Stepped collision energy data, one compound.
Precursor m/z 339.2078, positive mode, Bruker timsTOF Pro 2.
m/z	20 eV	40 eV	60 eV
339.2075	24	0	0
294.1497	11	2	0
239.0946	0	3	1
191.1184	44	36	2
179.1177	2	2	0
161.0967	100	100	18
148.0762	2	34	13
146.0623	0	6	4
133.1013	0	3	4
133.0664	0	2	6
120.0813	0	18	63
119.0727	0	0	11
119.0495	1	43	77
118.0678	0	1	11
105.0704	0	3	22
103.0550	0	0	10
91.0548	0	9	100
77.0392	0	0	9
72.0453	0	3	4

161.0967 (C11H13O+) dominates at low energy and 91.0548 (C7H7+) at high energy.
Which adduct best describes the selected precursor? [M+H]+
What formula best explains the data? C21H26N2O2
Structure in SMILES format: Cc1ccc(NCc2cccc3c2OC(C)(C)C3)cc1C(=O)N(C)C
What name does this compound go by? 5-{[(2,2-dimethyl-2,3-dihydro-1-benzofuran-7-yl)methyl]amino}-N,N,2-trimethylbenzamide
